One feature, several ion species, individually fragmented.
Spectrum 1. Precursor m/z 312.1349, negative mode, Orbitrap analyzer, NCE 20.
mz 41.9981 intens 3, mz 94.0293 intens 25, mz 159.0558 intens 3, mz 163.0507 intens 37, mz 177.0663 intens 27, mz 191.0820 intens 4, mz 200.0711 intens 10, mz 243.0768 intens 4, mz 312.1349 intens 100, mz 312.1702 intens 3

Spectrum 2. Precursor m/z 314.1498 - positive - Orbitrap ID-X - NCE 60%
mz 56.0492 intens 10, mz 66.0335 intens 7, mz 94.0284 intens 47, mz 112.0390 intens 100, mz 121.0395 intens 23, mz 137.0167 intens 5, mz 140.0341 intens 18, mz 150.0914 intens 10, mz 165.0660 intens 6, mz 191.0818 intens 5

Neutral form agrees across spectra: 313.1422 from 312.1349 as [M-H]-; 313.1425 from 314.1498 as [M+H]+.
Write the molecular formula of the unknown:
C17H19N3O3
MS2 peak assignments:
from the [M-H]- precursor, 200.0711 C12H10NO2-, 191.0820 C10H11N2O2-, 177.0663 C9H9N2O2-, 163.0507 C8H7N2O2-, 94.0293 C5H4NO-
Compound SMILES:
COc1cccc(N2CCN(C(=O)c3cccc(=O)[nH]3)CC2)c1
